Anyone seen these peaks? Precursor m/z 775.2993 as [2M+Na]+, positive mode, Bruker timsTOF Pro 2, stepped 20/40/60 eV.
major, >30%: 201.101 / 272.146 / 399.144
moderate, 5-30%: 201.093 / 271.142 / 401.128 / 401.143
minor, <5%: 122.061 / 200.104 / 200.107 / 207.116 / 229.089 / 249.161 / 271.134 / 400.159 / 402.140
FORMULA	C20H25ClN2O3
PRECURSOR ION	C40H50Cl2N4NaO6+
GROUPS	amide; methoxy; benzene ring; pyridine; aryl chloride
SMILES	COc1c(C)cnc(CN(C)C(=O)C(C)(C)Oc2ccc(Cl)cc2)c1C
